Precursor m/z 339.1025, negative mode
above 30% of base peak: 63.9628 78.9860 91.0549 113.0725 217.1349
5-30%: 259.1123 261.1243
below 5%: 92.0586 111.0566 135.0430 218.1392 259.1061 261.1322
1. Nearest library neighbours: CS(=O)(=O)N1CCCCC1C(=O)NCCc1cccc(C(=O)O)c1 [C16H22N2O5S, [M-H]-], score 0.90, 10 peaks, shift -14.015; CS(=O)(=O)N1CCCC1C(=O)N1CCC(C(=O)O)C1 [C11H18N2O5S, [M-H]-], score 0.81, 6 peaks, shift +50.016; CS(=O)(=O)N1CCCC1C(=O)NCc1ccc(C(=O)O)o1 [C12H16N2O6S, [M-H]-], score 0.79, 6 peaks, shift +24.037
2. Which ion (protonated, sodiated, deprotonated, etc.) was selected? [M-H]-
3. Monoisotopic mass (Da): 340.1093
4. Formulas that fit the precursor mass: C9H19F3N2O8 (+1.3 ppm), C15H20N2O5S (+1.4 ppm), C16H22ClN2O2P (-2.8 ppm); 85 CHNOPSFCl formulas within 10 ppm
5. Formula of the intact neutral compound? C15H20N2O5S
6. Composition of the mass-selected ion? C15H19N2O5S-
7. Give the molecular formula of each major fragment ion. 217.1349 C13H17N2O-; 91.0549 C7H7-; 78.9860 CH3O2S-
8. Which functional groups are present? carboxylic acid, amide, sulfonamide, benzene ring, pyrrolidine
9. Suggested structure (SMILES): c1ccc(C(=O)O)cc1CCNC(=O)C1CCCN1S(C)(=O)=O
10. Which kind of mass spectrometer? Bruker timsTOF Pro 2
11. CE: 40 eV
12. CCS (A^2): 173.7
